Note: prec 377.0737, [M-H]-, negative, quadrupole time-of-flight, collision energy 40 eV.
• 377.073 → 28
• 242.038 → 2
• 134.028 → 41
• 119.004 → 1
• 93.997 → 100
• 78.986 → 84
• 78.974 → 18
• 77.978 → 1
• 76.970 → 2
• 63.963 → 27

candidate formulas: C17H11FN8S (-0.4 ppm), C18H19ClN2O3S (+1.3 ppm), C10H23ClN4O5S2 (+3.0 ppm), C13H19N2O9P (-4.9 ppm), C12H17F3O10 (+9.5 ppm); 167 CHNOPSFCl formulas within 10 ppm
formula: C18H19ClN2O3S
smiles: CS(=O)(=O)NC1CCN(C(=O)c2cc(-c3ccccc3)ccc2Cl)C1
